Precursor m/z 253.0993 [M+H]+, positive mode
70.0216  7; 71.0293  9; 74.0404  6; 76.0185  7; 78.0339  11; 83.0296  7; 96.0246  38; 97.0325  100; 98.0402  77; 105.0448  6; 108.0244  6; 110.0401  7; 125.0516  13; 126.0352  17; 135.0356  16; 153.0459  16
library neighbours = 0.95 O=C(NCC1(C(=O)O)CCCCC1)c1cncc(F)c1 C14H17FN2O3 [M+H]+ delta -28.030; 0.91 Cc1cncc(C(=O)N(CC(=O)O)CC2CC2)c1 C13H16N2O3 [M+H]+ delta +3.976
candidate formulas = C12H13FN2O3 (+4.0 ppm), C9H18Cl2N4 (+4.6 ppm), C10H15F3N2S (+4.8 ppm); 19 CHNOPSFCl formulas within 10 ppm
formula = C12H13FN2O3
fragments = 98.0402 C5H5FN+, 97.0325 C5H4FN+, 96.0246 C5H3FN+
smiles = Fc1cncc(C(=O)N(CC(=O)O)CC2CC2)c1
instrument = Bruker timsTOF Pro 2
collision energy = 60 eV
ccs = 158.7
